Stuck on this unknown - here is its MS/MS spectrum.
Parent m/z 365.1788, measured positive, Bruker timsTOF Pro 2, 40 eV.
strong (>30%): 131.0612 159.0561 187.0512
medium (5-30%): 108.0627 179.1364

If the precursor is [M+H]+, then M = 365.1788 - 1.0073 = 364.1715 Da.
Formula: C18H22F2N4O2, +1.2 ppm, RDBE 9 (one of 65 candidates at 10 ppm).
Assigned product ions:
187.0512 C10H7N2O2+, loss of C8H16F2N2
179.1364 C8H17F2N2+, loss of C10H6N2O2
131.0612 C5H8FN2O+, loss of C13H15FN2O
108.0627 C4H8F2N+, loss of C14H15N3O2
Fragments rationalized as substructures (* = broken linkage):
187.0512 *C(=O)Cn1c(=O)cnc2ccccc21
179.1364 *N1CCN(CC(F)F)C(CC)C1
108.0627 *CCN(*)CC(F)F
Solution: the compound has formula C18H22F2N4O2 and SMILES CCC1CN(C(=O)Cn2c(=O)cnc3ccccc32)CCN1CC(F)F.
